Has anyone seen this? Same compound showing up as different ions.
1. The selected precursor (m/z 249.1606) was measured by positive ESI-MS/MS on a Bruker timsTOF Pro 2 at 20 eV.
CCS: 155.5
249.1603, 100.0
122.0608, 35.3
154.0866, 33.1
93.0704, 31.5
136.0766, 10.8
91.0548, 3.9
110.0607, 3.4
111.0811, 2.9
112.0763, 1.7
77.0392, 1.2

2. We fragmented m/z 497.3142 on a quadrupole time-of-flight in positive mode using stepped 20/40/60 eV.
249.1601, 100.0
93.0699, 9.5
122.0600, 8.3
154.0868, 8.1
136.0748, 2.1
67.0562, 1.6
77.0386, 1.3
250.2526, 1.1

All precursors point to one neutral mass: 248.1533 from 249.1606 as [M+H]+, 248.1535 from 497.3142 as [2M+H]+.
Question: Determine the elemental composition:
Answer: C14H20N2O2
Question: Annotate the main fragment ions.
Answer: from the [M+H]+ precursor, 154.0866 C8H12NO2+, 136.0766 C8H10NO+, 122.0608 C7H8NO+, 93.0704 C7H9+, 91.0548 C7H7+
Question: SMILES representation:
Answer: Cc1ccc(C(=O)N2C3CCC2CC(O)C3)n1C
